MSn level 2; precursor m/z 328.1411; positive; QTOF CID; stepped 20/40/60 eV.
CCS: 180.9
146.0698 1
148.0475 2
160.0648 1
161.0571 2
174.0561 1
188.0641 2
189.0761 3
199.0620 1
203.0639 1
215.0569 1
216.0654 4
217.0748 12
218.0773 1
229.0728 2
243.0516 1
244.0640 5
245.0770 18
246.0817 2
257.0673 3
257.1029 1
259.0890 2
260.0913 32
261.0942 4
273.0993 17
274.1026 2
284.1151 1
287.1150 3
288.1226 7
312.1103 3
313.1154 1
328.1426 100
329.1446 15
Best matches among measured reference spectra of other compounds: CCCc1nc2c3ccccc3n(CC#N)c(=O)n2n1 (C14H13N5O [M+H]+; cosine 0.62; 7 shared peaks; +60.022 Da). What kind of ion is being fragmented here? [M+H]+. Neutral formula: C16H17N5O3. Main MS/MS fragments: 288.1226 C14H16N4O3+; 273.0993 C13H13N4O3+; 244.0640 C14H6N5+. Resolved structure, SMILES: CCCc1nc2c3cc(OC)c(OC)cc3n(CC#N)c(=O)n2n1.
